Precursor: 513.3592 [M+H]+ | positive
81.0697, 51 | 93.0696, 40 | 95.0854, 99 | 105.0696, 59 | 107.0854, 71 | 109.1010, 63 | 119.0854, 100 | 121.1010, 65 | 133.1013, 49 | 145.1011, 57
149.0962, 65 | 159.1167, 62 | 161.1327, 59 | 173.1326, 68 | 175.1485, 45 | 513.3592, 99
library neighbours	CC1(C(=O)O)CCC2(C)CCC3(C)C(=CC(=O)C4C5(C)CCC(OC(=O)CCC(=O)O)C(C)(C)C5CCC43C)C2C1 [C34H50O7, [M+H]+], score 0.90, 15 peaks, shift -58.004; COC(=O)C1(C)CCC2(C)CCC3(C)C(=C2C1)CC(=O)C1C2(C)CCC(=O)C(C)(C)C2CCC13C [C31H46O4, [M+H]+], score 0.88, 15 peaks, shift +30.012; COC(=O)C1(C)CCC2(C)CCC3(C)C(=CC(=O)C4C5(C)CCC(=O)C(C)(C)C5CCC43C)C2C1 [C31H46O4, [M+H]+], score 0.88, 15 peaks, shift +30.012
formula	C32H48O5
fragments	173.1326 C13H17+, 121.1010 C9H13+, 119.0854 C9H11+, 107.0854 C8H11+, 95.0854 C7H11+
name	AKBA
smiles	O=C(C)OC1CCC2(C)C(CCC3(C)C2C(=O)C=C2C4C(C)C(C)CCC4(C)CCC23C)C1(C)C(=O)O
main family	Burseraceae
instrument	Orbitrap ID-X
collision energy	merged NCE 20/45/60
